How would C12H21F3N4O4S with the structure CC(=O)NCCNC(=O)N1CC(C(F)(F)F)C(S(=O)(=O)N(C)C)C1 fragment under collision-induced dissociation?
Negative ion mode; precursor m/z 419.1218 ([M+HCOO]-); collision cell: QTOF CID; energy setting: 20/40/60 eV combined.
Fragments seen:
373.1162 100 C12H20F3N4O4S-
333.1034 55 C12H18FN4O4S-
244.0904 49 C10H12F2N3O2-
264.0965 42 C10H13F3N3O2-
108.0120 35 C2H6NO2S-
127.0514 25 C5H7N2O2-
353.1096 16 C12H19F2N4O4S-
419.1211 13
182.0733 11
224.0841 7 C10H11FN3O2-
328.0583 6 C10H13F3N3O4S-
162.0672 5
126.0678 4 C5H8N3O-
64.9693 3 HO2S-
101.0713 2 C4H9N2O-
156.0779 2 C6H10N3O2-
